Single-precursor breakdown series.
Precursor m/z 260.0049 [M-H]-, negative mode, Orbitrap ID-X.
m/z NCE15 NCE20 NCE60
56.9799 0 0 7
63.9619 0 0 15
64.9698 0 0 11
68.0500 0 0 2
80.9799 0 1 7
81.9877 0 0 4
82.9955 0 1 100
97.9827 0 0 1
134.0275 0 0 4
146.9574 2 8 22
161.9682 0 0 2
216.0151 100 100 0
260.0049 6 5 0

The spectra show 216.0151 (C8H10NO2S2-) as the strongest signal at low energy, with 82.9955 (C4H3S-) taking its place at high energy.
{"formula": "C9H11NO4S2", "smiles": "O=S(=O)(c1csc(C(=O)O)c1)N1CCCC1", "name": "4-(Pyrrolidin-1-ylsulfonyl)thiophene-2-carboxylic acid"}
